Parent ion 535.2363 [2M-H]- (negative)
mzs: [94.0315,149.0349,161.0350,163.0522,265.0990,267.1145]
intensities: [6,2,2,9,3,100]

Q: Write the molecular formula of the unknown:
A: C16H16N2O2
Q: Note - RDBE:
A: 10
Q: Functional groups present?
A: amide, benzene ring, pyridine, pyrrolidine
Q: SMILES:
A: O=C(c1cncc(O)c1)N1CCC(c2ccccc2)C1
Q: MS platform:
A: Bruker timsTOF Pro 2
Q: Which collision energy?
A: 60 eV
Q: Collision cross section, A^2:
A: 220.5
